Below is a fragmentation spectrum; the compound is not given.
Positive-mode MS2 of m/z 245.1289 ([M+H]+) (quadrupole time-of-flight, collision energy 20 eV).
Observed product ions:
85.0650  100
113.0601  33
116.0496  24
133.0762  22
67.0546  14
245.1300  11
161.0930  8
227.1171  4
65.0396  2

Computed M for [M+H]+: 245.1289 - 1.0073 = 244.1216
Entry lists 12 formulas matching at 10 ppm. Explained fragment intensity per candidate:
C14H16N2O2 +1.8 ppm, 96%
C11H17FN2O3 -2.9 ppm, 78%
C7H13FN8O +8.1 ppm, 84%
Top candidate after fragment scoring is C14H16N2O2 at +1.8 ppm with RDBE 8.
Top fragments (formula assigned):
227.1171 C14H15N2O+, loss of water (H2O)
133.0762 C8H9N2+, loss of C6H8O2
116.0496 C8H6N+, loss of C6H11NO2
113.0601 C6H9O2+, loss of C8H8N2
85.0650 C5H9O+, loss of C9H8N2O
67.0546 C5H7+, loss of C9H10N2O2
Structure: N#Cc1ccc(CNC(=O)C2CCOCC2)cc1 (C14H16N2O2).
